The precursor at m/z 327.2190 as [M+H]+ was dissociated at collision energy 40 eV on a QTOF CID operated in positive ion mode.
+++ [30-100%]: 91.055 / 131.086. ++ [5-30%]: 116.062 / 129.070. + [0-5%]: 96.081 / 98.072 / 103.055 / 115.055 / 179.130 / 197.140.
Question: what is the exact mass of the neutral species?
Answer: 326.2107
Question: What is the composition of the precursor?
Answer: C19H27N4O+
Question: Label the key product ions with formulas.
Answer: 179.130 C9H15N4+; 131.086 C10H11+; 129.070 C10H9+; 116.062 C9H8+; 91.055 C7H7+
Question: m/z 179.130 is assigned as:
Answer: C9H15N4+
Question: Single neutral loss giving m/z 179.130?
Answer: C10H12O
Question: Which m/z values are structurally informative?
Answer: 91.055 = benzyl/tropylium
Question: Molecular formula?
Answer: C19H26N4O
Question: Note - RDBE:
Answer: 9
Question: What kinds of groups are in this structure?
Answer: alcohol; tertiary amine; benzene ring; piperidine
Question: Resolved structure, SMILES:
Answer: CC(=Cc1ccccc1)CN1CCCC(O)(Cc2nncn2C)C1
